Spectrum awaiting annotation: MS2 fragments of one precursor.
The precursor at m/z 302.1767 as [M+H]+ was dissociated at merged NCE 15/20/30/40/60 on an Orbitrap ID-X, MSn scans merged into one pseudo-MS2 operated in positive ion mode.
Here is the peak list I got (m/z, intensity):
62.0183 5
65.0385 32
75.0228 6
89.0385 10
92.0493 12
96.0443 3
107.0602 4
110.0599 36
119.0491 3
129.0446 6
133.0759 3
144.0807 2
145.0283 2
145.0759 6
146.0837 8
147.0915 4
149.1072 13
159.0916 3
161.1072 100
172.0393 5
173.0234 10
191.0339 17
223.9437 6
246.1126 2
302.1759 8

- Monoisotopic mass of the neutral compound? 301.1703
- Precursor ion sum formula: C16H21FN5+
- What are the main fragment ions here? 161.1072 C10H13N2+; 149.1072 C9H13N2+; 92.0493 C6H6N+
- What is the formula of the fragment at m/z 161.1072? C10H13N2+
- Which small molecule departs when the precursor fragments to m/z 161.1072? C6H8FN3
- Provide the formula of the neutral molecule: C16H20FN5
- Best-matching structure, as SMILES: CCc1ncnc(NCc2cccnc2N2CCCC2)c1F
